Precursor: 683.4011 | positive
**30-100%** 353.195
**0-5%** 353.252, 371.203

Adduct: [2M+Na]+
Formula: C18H26N4O2
Precursor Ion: C36H52N8NaO4+
Fragments: 353.195 C18H26N4NaO2+
Rdbe: 8
Instrument: Bruker timsTOF Pro 2
Collision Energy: 20 eV
Ccs: 275.4
